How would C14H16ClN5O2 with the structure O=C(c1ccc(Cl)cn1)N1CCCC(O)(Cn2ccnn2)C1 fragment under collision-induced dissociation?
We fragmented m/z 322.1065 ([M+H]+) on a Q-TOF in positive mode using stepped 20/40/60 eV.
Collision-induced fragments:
76.0187 <0.08>[C5H2N+] 96.0810 <0.07>[C6H10N+] 111.9951 <1.00>[C5H3ClN+] 139.9901 <0.43>[C6H3ClNO+] 223.0636 <0.08>[C11H12ClN2O+] 235.0634 <0.33>[C12H12ClN2O+] 264.0901 <0.05> 322.1068 <0.12>[C14H17ClN5O2+]
Collision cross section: 166.9
